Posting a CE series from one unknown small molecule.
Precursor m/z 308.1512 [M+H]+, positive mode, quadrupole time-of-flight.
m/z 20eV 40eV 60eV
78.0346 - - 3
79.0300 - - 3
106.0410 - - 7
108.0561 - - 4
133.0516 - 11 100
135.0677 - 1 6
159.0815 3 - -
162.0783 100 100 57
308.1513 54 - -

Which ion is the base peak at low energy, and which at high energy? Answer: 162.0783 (C7H8N5+) and 133.0516 (C6H5N4+), respectively.
Fragments	162.0783 C7H8N5+; 133.0516 C6H5N4+
Formula	C17H17N5O
Smiles	Cn1ncc2c(N3CC=C(c4ccc(O)cc4)CC3)ncnc21
